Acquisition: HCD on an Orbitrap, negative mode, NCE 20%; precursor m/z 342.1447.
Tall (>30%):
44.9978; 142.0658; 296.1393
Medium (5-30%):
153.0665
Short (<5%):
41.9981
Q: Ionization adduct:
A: [M+HCOO]-
Q: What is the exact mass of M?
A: 297.1477
Q: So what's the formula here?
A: C17H19N3O2
Q: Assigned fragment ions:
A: 296.1393 C17H18N3O2-, 153.0665 C7H9N2O2-, 142.0658 C10H8N-
Q: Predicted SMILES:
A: O=C(NCC(=O)N1CCCC1)Nc1ccc2ccccc2c1
